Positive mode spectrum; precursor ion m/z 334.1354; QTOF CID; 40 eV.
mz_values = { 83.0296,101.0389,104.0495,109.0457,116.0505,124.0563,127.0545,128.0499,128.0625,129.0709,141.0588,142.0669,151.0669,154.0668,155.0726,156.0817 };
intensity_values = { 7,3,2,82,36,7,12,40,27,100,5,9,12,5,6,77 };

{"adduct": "[M+H]+", "formula": "C20H16FN3O", "smiles": "Fc1cccc(Cc2noc(C3(c4cccc(C#N)c4)CCC3)n2)c1", "name": "3-(1-{3-[(3-fluorophenyl)methyl]-1,2,4-oxadiazol-5-yl}cyclobutyl)benzonitrile"}
